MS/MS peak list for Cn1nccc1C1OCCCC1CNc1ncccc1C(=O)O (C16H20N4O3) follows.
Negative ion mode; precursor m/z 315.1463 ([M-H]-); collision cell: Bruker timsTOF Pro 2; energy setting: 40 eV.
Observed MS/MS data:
**Big peaks (over 30%)** 93.0451
**Mid-size peaks (5 to 30%)** 187.0969, 135.0931, 83.0499, 81.0448, 81.0337
**Small peaks (up to 5%)** 271.1521, 133.0766, 111.0559, 94.0404
Collision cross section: 176.1
